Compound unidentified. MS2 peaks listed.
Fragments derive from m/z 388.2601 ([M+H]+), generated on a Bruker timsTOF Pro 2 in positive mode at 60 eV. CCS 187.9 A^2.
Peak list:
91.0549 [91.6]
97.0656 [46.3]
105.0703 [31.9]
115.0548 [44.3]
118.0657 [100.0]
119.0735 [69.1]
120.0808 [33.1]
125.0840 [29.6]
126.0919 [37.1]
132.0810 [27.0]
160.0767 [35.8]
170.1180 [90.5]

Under [M+H]+, neutral M equals 388.2601 - 1.0073 = 387.2528 Da.
Accurate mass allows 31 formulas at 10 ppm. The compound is C22H33N3O3 (+1.6 ppm, 8 rings plus double bonds).
Fragment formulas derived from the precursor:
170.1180 C9H16NO2+, loss of C13H18N2O
119.0735 C8H9N+, loss of C14H25N2O3
118.0657 C8H8N+, loss of C14H26N2O3
97.0656 C6H9O+, loss of C16H25N3O2
91.0549 C7H7+, loss of C15H27N3O3; benzyl/tropylium
Product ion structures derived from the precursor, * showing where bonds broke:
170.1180 *CN1CCOC2(CCOCC2)C1
119.0735 *Cc1ccc(CN*)cc1
118.0657 *Cc1ccc(CN*)cc1
97.0656 *CC1(*)CCOCC1
Our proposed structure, O=C(CN1CCOC2(CCOCC2)C1)NCc1ccc(CN2CCCC2)cc1, matches the formula C22H33N3O3.
